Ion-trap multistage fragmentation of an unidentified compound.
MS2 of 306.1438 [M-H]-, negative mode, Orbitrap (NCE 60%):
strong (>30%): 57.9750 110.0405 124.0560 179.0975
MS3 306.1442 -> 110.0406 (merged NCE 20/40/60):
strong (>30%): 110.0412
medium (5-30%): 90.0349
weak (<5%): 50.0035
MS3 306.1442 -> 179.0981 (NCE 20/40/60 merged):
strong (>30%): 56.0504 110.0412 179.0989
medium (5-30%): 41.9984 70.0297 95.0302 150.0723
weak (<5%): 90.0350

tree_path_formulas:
C16H21FN3S- -(C10H16N2S)-> C6H5FN-
C16H21FN3S- -(C6H9NS)-> C10H12FN2-
FORMULA: C16H22FN3S
SMILES: c1cc(F)ccc1N1CCN(C(=S)NC2CCCC2)CC1
